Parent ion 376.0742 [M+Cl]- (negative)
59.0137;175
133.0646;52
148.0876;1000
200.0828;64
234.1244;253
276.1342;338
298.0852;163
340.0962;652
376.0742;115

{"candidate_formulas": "C11H21Cl2F4N3 (-0.2 ppm), C14H19N3O5S (+0.8 ppm), C11H17F2N3O7 (+3.9 ppm), C19H16FNO4 (-4.5 ppm); 40 CHNOPSFCl formulas within 5 ppm", "formula": "C14H19N3O5S", "fragments": "340.0962 C14H18N3O5S-, 276.1342 C14H18N3O3-, 148.0876 C8H10N3-", "smiles": "C(C)(C)(OC(C)=O)C(=O)Nc1ccc2c(c1)N(C)S(=O)(=O)N2C", "instrument": "Orbitrap ID-X, MSn scans merged into one pseudo-MS2", "collision_energy": "merged NCE 15/20/40/60"}
